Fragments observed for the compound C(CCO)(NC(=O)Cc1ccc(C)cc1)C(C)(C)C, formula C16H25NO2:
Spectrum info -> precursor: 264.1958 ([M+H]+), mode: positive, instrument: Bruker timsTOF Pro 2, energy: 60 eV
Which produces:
over 30%: 105.070. 5 to 30%: 103.055 79.054 77.039. up to 5%: 117.058.
CCS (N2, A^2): 161.9
